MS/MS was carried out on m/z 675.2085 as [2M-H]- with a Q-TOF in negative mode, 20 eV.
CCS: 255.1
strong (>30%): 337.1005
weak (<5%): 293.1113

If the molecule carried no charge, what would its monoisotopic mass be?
338.1078
Formula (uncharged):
C16H16F2N2O4
Inferred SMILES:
CN(C)C(CNC(=O)c1cc(C(=O)O)co1)c1c(F)cccc1F
